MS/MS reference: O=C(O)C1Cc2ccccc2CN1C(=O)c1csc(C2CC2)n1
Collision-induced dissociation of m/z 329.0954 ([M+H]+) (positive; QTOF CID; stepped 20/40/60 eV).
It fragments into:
strong (>30%): 152.0176 [C7H6NOS+] 283.0904 [C16H15N2OS+]
medium (5-30%): 97.0114 124.0223 [C6H6NS+] 130.0663 [C9H8N+] 132.0817 [C9H10N+] 170.0278 329.0959 [C17H17N2O3S+]
weak (<5%): 80.0505
Collision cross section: 176.3
